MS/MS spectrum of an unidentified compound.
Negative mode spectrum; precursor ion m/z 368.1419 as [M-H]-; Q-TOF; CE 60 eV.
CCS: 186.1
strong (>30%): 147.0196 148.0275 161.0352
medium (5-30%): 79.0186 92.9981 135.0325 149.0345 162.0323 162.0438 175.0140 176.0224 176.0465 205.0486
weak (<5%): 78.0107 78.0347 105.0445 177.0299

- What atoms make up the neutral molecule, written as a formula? C20H20FN3O3
- Compound: N-{[1-(4-fluorophenyl)cyclopentyl]methyl}-6-methyl-4-oxo-3H,4H-furo[2,3-d]pyrimidine-5-carboxamide
- SMILES: Cc1oc2nc[nH]c(=O)c2c1C(=O)NCC1(c2ccc(F)cc2)CCCC1
